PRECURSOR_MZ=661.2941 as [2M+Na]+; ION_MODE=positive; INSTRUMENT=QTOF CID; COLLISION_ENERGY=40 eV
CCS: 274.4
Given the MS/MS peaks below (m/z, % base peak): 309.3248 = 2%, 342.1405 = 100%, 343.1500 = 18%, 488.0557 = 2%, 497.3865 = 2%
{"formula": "C16H21N3O4", "rdbe": "8"}
